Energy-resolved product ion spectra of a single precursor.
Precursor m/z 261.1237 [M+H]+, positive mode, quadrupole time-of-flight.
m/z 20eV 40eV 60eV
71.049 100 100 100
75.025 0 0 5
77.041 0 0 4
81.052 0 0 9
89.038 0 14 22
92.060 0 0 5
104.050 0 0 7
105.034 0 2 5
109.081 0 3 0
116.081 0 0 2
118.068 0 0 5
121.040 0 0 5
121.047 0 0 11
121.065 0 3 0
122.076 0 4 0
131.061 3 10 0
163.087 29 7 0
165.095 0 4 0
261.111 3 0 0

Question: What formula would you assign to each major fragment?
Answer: 163.087 C9H11N2O+, 89.038 C7H5+, 71.049 C4H7O+
Question: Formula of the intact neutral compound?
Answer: C14H16N2O3
Question: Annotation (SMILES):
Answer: COCc1cccc(-c2noc(C3CCCO3)n2)c1
